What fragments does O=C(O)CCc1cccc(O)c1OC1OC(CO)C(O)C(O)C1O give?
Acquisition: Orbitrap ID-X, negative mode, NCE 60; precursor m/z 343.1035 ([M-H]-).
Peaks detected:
+++ (>30%):
137.0606 [C8H9O2-]
++ (5-30%):
122.0371 [C7H6O2-], 163.0399 [C9H7O3-]
+ (<5%):
135.0450 [C8H7O2-], 136.0164 [C7H4O3-], 181.0503 [C9H9O4-]
